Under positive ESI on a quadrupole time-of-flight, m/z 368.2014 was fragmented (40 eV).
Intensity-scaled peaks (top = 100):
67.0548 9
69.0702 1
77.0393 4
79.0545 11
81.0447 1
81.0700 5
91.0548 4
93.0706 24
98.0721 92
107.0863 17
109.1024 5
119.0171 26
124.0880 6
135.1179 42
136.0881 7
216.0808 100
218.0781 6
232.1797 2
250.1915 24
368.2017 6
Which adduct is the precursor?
[M+H]+
What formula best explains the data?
C18H29N3O3S
Proposed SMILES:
C(CCC1CCCCC1)C(=O)Nc1cc(C)nn1C1CCS(=O)(=O)C1
